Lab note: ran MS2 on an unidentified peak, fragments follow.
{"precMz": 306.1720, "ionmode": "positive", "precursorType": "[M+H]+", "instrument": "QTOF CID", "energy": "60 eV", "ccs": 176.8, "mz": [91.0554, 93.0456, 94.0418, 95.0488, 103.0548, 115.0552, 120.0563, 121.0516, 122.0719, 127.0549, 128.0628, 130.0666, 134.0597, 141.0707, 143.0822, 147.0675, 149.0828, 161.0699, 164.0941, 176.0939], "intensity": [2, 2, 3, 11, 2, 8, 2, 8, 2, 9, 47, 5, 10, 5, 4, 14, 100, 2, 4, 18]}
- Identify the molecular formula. C18H19N5
- Elucidated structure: CCc1nnc2ccc(N3CC4CCC3c3ccccc34)nn12
